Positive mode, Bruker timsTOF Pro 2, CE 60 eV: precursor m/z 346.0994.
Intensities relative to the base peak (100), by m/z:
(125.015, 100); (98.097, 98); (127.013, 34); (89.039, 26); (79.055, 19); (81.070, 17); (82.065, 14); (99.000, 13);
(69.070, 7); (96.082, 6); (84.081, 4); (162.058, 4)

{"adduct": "[M+H]+", "formula": "C14H20ClN3O3S", "smiles": "C1CN(C(=O)NCc2cccc(Cl)c2)CCC1CS(N)(=O)=O"}
